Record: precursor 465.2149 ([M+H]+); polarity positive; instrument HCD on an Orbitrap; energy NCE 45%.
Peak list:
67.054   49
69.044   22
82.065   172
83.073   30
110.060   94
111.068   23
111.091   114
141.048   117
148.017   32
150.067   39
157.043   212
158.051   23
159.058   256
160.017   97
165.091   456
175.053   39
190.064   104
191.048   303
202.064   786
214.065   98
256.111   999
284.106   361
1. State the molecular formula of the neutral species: C22H32N4O5S
2. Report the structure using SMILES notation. COc1ccc(CCNC(=O)C2CCN(S(=O)(=O)c3cn(C(C)C)cn3)CC2)cc1OC
3. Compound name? N-[2-(3,4-DIMETHOXYPHENYL)ETHYL]-1-{[1-(PROPAN-2-YL)-1H-IMIDAZOL-4-YL]SULFONYL}PIPERIDINE-4-CARBOXAMIDE
